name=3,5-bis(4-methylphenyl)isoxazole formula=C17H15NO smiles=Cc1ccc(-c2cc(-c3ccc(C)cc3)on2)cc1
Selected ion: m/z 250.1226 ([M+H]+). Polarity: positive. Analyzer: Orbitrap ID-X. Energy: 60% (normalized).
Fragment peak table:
mass         INTENSITY    assignment
65.0383      12
79.0539      12           C6H7+
91.0539      100          C7H7+
95.0489      7
103.0540     16
105.0696     9
106.0649     6
109.0645     31
118.0649     44           C8H8N+
119.0489     43
130.0649     7            C9H8N+
